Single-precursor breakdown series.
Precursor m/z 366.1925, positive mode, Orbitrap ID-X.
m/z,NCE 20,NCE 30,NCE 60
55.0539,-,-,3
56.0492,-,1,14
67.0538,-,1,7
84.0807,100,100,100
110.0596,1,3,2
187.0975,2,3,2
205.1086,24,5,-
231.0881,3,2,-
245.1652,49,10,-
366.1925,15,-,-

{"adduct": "[M+H]+", "fragments": "245.1652 C15H21N2O+, 205.1086 C10H13N4O+, 84.0807 C5H10N+, 56.0492 C3H6N+", "formula": "C20H23N5O2", "smiles": "N#Cc1nccnc1OC1CCCN(C(=O)NCCCc2ccccc2)C1"}
